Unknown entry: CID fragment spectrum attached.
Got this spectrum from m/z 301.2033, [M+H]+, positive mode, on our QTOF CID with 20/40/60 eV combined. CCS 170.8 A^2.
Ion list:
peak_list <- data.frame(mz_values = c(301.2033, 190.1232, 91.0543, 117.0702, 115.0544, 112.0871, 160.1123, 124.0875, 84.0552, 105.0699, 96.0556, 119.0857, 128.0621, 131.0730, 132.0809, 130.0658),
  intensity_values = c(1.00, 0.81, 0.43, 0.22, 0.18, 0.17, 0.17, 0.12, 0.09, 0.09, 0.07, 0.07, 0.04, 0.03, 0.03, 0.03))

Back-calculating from [M+H]+, 301.2033 - 1.0073 yields a neutral mass of 300.1960 Da.
11 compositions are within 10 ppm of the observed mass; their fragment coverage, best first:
C17H24N4O +3.4 ppm, 95%
C10H21FN10 +8.5 ppm, 57%
C14H25FN4O2 -0.4 ppm, 40%
Assigned: C17H24N4O; ppm error +3.4; rings + double bonds 8.
Major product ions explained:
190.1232 C12H16NO+, loss of C5H9N3
160.1123 C11H14N+, loss of C6H11N3O
124.0875 C6H10N3+, loss of C11H15NO
117.0702 C9H9+, loss of C8H16N4O
115.0544 C9H7+, loss of C8H18N4O
112.0871 C5H10N3+, loss of C12H15NO
105.0699 C8H9+, loss of C9H16N4O
91.0543 C7H7+, loss of C10H18N4O
84.0552 C3H6N3+, loss of C14H19NO
Hit: 4-[(1-ethyl-4-methyl-1H-1,2,3-triazol-5-yl)methyl]-2-methyl-2-phenylmorpholine, C17H24N4O, CCn1nnc(C)c1CN1CCOC(C)(c2ccccc2)C1
